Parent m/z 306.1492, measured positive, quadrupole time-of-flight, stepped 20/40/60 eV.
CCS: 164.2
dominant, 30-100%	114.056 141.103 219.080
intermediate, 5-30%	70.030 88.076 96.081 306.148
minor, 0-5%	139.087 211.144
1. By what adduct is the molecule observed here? [M+H]+
2. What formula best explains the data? C12H23N3O4S
3. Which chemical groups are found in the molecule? sulfonamide, urea, piperidine, morpholine
4. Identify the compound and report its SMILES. C1(CNS(C)(=O)=O)CCCCN1C(=O)N1CCOCC1
